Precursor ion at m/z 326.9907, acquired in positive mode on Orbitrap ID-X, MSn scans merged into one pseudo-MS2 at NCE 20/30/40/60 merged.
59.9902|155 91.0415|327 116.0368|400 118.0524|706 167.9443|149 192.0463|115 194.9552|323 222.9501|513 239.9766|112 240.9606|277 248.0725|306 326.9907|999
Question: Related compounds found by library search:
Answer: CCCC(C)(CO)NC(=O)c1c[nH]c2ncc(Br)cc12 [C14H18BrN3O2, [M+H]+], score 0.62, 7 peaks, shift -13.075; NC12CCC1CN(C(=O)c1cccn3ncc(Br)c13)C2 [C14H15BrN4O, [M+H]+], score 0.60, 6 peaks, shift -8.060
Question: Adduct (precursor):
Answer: [M+H]+
Question: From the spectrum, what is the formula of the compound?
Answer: C11H11BrN4OS
Question: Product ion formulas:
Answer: 248.0725 C11H12N4OS+; 167.9443 C6H3BrN+; 91.0415 C6H5N+
Question: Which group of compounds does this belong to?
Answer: Thioethers / Aryl thioethers
Question: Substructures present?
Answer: aniline nitrogen; thioether; benzene ring; aryl bromide
Question: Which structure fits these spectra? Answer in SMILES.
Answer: CCSc1nc(=O)c(-c2cc(Br)ccc2N)n[nH]1
